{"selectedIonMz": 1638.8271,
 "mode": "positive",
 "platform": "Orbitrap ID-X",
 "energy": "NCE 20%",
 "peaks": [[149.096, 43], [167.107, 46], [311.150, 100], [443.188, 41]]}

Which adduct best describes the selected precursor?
[M+NH4]+
Assigned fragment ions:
167.107 C10H15O2+; 149.096 C10H13O+
What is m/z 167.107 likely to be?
C10H15O2+
Loss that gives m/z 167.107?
C68H113NO33
Give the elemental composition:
C78H124O35
Natural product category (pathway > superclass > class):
Terpenoids > Triterpenoids > Oleanane triterpenoids
What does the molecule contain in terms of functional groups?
ester; alcohol; glycoside
Give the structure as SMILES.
C=CC(C)(O)CCC=C(C)C(=O)OC1C(O)C(CO)OC(OC(=O)C23CCC(C)(C)CC2C2=CCC4C5(C)CCC(OC6OC(COC7OCC(O)C(O)C7OC7OCC(O)C(O)C7O)C(O)C(O)C6O)C(C)(C)C5CCC4(C)C2(C)CC3)C1OC1OC(C)C(OC2OCC(O)C(OC3OCC(O)C(O)C3O)C2O)C(O)C1O
